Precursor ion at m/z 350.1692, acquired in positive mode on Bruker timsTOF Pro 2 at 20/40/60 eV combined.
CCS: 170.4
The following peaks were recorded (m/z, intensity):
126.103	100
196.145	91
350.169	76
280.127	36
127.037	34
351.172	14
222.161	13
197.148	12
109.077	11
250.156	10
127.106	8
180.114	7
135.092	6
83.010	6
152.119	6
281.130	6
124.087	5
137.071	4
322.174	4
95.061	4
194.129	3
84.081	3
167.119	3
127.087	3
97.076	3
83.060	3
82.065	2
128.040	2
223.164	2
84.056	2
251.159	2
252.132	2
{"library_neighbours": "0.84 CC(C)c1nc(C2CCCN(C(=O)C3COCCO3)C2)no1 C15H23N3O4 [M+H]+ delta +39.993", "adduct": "[M+H]+", "neutral_mass": "349.1613", "candidate_formulas": "C17H26ClF2NO2 (-0.3 ppm), C15H22F3N3O3 (+1.7 ppm), C9H25ClFN7O4 (-6.1 ppm); 50 CHNOPSFCl formulas within 10 ppm", "formula": "C15H22F3N3O3", "fragments": "280.127 C11H17F3N3O2+, 127.037 C4H6F3O+, 126.103 C6H12N3+", "groups": "amide; piperidine; trifluoromethyl", "smiles": "CC(OCC(F)(F)F)C(=O)N1CCCC(c2noc(C(C)C)n2)C1"}
